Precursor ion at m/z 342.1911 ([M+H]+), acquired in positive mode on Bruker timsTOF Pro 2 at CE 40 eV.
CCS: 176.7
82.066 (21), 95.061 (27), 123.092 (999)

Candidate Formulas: C11H28N5O5P (+3.0 ppm), C16H22F3N5 (+3.2 ppm), C13H23N7O4 (+7.8 ppm); 30 CHNOPSFCl formulas within 10 ppm
Formula: C16H22F3N5
Groups: tertiary amine; piperidine; imidazole; pyrazole; trifluoromethyl
Smiles: FC(F)(F)c1cnc(C2CCCN(Cc3cn(C)nc3CC)C2)[nH]1
